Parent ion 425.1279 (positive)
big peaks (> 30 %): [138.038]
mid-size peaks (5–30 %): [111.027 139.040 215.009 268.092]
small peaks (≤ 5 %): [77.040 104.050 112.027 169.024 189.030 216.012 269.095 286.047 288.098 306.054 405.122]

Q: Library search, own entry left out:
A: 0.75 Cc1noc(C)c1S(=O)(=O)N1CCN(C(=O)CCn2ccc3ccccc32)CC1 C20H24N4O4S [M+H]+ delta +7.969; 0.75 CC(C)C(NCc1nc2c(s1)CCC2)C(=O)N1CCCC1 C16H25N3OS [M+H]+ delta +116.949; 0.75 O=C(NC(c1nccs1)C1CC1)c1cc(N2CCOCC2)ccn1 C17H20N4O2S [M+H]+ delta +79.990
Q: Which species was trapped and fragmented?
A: [M+H]+
Q: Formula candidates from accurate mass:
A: C13H21F5N4O4S (+0.6 ppm), C19H22F2N4OS2 (+0.7 ppm), C17H23ClF2N2O6 (-1.5 ppm), C15H31Cl2O7P (+5.1 ppm); 239 CHNOPSFCl formulas within 10 ppm
Q: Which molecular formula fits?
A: C19H22F2N4OS2
Q: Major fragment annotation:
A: 288.098 C12H16F2N3OS+; 215.009 C8H5F2N2OS+; 111.027 C6H7S+
Q: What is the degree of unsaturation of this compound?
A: 10
Q: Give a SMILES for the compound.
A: CCCCN(C(=O)c1cc2c(C(F)F)nn(C)c2s1)C1CCc2ncsc2C1
Q: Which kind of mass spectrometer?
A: Bruker timsTOF Pro 2
Q: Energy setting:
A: 40 eV
Q: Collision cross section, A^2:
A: 204.9
